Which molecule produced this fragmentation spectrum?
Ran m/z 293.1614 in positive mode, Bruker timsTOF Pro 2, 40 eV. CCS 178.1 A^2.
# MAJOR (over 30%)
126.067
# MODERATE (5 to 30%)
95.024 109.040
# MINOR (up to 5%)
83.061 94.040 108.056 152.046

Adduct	[M+H]+
Neutral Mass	292.1535
Precursor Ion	C14H21N4O3+
Fragments	126.067 C5H8N3O+, 109.040 C5H5N2O+, 95.024 C4H3N2O+, 94.040 C4H4N3+
Formula	C14H20N4O3
Rdbe	7
Groups	methoxy; urea; pyrimidine
Smiles	O(C)c1nccc(NC(=O)NC2CCOC(C3CC3)C2)n1
